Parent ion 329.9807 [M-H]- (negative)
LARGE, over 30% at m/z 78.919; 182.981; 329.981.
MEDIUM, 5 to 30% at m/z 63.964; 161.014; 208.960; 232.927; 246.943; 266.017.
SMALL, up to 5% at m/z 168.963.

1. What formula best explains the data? C12H14BrNO3S
2. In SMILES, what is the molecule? C=CCNC(=O)CS(=O)(=O)Cc1ccc(Br)cc1
3. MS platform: Bruker timsTOF Pro 2
4. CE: 20/40/60 eV combined
5. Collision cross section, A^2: 164.5
